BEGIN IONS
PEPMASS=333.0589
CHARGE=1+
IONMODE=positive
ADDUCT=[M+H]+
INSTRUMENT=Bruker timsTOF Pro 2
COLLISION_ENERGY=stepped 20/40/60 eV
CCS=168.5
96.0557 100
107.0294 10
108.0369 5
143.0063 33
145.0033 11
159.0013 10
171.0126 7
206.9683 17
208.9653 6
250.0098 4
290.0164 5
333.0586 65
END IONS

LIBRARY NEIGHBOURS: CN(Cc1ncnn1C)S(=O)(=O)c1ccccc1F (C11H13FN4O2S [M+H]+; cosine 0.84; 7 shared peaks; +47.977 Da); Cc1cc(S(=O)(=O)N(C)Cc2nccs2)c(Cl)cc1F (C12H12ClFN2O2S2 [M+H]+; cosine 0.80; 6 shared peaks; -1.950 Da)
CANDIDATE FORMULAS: C12H14ClFN4O2S (+1.9 ppm), C8H13F5O8 (-4.3 ppm), C12H19ClF2O2S2 (+10.0 ppm); 104 CHNOPSFCl formulas within 10 ppm
FORMULA: C12H14ClFN4O2S
FRAGMENTS: 206.9683 C7H5ClFO2S+, 143.0063 C7H5ClF+, 108.0369 C7H5F+, 107.0294 C7H4F+, 96.0557 C4H6N3+
SMILES: Cc1cc(S(=O)(=O)N(C)Cc2ncnn2C)c(Cl)cc1F
NAME: 2-chloro-4-fluoro-N,5-dimethyl-N-[(1-methyl-1H-1,2,4-triazol-5-yl)methyl]benzene-1-sulfonamide
